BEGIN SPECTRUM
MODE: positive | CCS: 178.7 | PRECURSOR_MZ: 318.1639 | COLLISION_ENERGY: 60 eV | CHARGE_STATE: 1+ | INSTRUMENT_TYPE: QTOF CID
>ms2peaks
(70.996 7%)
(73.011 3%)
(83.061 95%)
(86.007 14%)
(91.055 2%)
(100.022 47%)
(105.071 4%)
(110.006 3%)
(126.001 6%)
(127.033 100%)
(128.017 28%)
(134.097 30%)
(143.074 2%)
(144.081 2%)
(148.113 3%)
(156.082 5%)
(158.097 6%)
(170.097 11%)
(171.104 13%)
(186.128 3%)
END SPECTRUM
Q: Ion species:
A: [M+H]+
Q: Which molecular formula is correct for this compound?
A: C17H23N3OS
Q: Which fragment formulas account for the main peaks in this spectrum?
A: 134.097 C9H12N+; 127.033 C5H7N2S+; 126.001 C5H4NOS+; 100.022 C4H6NS+; 86.007 C3H4NS+
Q: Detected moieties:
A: amide; aniline nitrogen; benzene ring; thiazole
Q: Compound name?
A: N-(4-{[(3,5-dimethylphenyl)(ethyl)amino]methyl}-1,3-thiazol-2-yl)-N-methylacetamide
Q: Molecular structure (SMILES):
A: CCN(Cc1csc(N(C)C(C)=O)n1)c1cc(C)cc(C)c1
